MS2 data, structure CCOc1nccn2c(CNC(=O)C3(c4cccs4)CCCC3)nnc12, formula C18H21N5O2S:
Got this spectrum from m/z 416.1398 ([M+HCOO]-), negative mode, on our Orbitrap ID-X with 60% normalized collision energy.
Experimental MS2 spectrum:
41.9980  8%
44.9977  92%
64.0061  36%
90.0093  7%
91.0170  23%
92.0249  25%
107.0120  11%
134.0228  100%
163.0618  8%
188.0202  6%
190.0363  24%
218.0677  20%
